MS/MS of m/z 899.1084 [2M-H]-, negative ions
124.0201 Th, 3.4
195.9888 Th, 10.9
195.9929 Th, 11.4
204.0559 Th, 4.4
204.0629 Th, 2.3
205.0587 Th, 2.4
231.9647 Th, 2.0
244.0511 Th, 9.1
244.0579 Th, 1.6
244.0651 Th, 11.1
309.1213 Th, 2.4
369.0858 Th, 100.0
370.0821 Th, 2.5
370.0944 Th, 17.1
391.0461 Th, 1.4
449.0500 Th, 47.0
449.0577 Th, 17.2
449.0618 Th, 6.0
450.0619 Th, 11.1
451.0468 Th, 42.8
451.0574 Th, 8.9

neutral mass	450.0587
formula	C19H19ClN4O3S2
rdbe	12
smiles	Cc1ccc(-c2nnc(SCC(=O)N(C)Cc3ccc(Cl)s3)n2CC(=O)O)cc1
instrument	Bruker timsTOF Pro 2
collision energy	40 eV
ccs	283.1
